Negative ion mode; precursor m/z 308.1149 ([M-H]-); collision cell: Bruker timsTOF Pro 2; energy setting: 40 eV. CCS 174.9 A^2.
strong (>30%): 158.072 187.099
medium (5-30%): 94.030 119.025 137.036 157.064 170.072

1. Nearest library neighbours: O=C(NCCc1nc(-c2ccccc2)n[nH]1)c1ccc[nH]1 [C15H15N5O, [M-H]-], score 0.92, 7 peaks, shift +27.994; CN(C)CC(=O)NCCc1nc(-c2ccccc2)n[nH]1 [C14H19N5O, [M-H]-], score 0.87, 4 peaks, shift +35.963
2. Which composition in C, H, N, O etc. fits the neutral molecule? C16H15N5O2
3. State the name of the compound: 3-hydroxy-N-[2-(3-phenyl-1H-1,2,4-triazol-5-yl)ethyl]pyridine-2-carboxamide
4. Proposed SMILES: O=C(NCCc1nc(-c2ccccc2)n[nH]1)c1ncccc1O
